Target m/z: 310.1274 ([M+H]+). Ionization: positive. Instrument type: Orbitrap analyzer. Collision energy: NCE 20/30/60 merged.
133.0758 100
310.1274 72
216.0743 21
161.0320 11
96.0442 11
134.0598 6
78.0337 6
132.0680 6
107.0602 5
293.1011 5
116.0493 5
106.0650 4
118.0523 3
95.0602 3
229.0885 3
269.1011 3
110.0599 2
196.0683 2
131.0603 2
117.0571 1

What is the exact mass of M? 309.1201. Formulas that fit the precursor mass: C14H14F3N5 (0.0 ppm), C10H20ClN5O4 (-0.8 ppm), C11H21ClFN5S (+3.6 ppm), C13H18F3NO4 (+4.3 ppm); 12 CHNOPSFCl formulas within 5 ppm. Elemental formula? C14H14F3N5. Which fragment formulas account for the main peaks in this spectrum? 293.1011 C14H12F3N4+, 216.0743 C9H9F3N3+, 161.0320 C6H4F3N2+, 133.0758 C8H9N2+, 116.0493 C8H6N+, 107.0602 C6H7N2+, 106.0650 C7H8N+, 78.0337 C5H4N+. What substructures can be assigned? pyridine, pyrimidine, trifluoromethyl. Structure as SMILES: c1cccnc1N1CC(Nc2cc(C(F)(F)F)nc(C)n2)C1.
